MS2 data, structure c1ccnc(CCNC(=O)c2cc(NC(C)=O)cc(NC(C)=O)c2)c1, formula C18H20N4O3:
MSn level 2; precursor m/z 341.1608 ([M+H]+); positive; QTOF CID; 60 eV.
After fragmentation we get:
77.0397 4 C6H5+
78.0349 20 C5H4N+
80.0506 23 C5H6N+
94.0660 3 C6H8N+
104.0507 3 C7H6N+
106.0661 95 C7H8N+
107.0616 93
108.0454 51
109.0292 6
121.0767 5 C7H9N2+
122.0606 5
132.0449 11 C8H6NO+
148.0641 23 C8H8N2O+
149.0717 100 C8H9N2O+
191.0826 30 C10H11N2O2+
Ion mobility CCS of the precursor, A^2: 191.3
